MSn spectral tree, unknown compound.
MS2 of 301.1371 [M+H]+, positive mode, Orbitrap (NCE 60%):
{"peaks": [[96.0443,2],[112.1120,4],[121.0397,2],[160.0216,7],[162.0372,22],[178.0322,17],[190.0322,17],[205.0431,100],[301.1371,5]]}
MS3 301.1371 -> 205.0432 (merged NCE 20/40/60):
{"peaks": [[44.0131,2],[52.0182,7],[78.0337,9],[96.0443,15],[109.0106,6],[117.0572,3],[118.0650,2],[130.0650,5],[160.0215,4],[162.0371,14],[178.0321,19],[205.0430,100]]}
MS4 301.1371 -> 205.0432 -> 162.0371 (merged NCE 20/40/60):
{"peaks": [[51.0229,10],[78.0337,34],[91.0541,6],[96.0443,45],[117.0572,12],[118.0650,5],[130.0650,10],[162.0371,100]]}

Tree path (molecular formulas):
C17H21N2OS+ -(C7H12)-> C10H9N2OS+ -(CHNO)-> C9H8NS+
Based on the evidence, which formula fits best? C17H20N2OS. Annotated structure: O=C(NC1CCCCCC1)c1ccc(-c2ccsc2)nc1.
